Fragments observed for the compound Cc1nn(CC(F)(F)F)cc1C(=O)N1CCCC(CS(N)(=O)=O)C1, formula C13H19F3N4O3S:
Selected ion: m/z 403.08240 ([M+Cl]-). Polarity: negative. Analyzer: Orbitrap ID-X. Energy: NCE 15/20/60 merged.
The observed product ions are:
403.08186 (8%);
367.10496 (100%) = C13H18F3N4O3S-;
347.09895 (24%) = C13H17F2N4O3S-;
327.09249 (12%) = C13H16FN4O3S-;
202.09796 (2%) = C11H12N3O-;
191.11827 (3%) = C11H15N2O-;
82.96026 (3%);
79.98059 (28%) = H2NO2S-;
78.97284 (2%) = HNO2S-;
63.96190 (5%) = O2S-;
61.97005 (9%) = NOS-
